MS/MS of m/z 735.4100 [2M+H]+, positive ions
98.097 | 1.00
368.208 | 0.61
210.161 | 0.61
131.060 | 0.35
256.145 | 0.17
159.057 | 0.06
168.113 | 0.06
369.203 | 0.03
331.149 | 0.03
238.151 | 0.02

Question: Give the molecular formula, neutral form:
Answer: C20H25N5O2
Question: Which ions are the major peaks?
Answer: 368.208 C20H26N5O2+; 256.145 C15H18N3O+; 210.161 C11H20N3O+; 168.113 C8H14N3O+; 159.057 C9H7N2O+; 131.060 C8H7N2+; 98.097 C6H12N+
Question: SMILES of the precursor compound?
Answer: CC(C)c1nc(C2CCCCCN2C(=O)Cc2c[nH]c3ncccc23)no1
Question: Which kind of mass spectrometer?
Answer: Bruker timsTOF Pro 2
Question: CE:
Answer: 60 eV
Question: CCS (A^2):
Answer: 276.0
